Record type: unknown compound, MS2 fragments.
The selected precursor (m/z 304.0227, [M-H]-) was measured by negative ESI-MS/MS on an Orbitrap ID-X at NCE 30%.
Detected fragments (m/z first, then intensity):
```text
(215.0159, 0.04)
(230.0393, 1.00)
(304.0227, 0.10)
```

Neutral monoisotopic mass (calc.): 305.0293. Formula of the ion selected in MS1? C13H10N3O2S2-. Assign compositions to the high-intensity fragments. 230.0393 C11H8N3OS-. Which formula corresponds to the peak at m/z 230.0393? C11H8N3OS-. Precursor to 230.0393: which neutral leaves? C2H2OS. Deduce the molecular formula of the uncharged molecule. C13H11N3O2S2. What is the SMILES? COc1ccc(-c2csc(N3C(=O)CNC3=S)n2)cc1. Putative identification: 3-[4-(4-methoxyphenyl)-1,3-thiazol-2-yl]-2-thioxoimidazolidin-4-one.
